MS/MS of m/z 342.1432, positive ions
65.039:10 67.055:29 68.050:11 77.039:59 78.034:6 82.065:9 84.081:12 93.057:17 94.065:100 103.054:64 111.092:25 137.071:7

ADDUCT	[M+H]+
CANDIDATE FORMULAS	C13H19F4N3O3 (-1.0 ppm), C16H18F3N3O2 (+2.4 ppm), C21H21ClFN (+3.7 ppm); 56 CHNOPSFCl formulas within 10 ppm
FORMULA	C16H18F3N3O2
PRECURSOR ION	C16H19F3N3O2+
SMILES	N#CC1CCN(C(=O)NCCc2ccc(OC(F)(F)F)cc2)CC1
INSTRUMENT	Bruker timsTOF Pro 2
COLLISION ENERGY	60 eV
CCS	173.2
